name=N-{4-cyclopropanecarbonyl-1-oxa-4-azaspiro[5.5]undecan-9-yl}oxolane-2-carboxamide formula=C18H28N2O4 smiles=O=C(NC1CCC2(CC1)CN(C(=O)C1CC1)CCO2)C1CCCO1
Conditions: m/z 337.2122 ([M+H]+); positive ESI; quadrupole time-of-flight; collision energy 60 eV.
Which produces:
mass: 93.0707,77.0389,91.0550,71.0495,69.0341,154.1234,110.0974,113.0605
rel. int.: 100,97,88,59,26,22,20,17
Collision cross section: 187.5
